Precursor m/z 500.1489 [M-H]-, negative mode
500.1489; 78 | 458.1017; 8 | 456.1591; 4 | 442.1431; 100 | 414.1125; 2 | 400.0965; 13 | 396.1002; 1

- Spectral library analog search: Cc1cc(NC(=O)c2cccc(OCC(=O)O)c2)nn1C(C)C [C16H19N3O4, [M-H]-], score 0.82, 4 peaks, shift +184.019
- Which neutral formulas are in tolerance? C24H27N3O7S (-1.6 ppm), C20H35Cl2FN3O2PS (+2.6 ppm), C14H29Cl2F4N9S (-3.6 ppm), C21H34ClF2NO4S2 (-4.8 ppm); 187 CHNOPSFCl formulas within 5 ppm
- Suggest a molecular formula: C24H27N3O7S
- Translate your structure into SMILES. CC(C)Oc1ccc(S(=O)(=O)N2CCN(c3ccc(-c4ncco4)c(OCC(=O)O)c3)CC2)cc1
- What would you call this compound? Asapiprant
- MS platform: Orbitrap ID-X
- Energy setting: 20% (normalized)
